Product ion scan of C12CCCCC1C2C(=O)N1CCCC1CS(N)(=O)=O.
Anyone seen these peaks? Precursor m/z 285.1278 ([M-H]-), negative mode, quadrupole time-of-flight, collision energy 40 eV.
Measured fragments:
63.961=2
77.965=4
78.974=79
79.981=100
93.997=23
138.092=14
163.055=30
206.155=13
285.129=15
CCS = 168.7
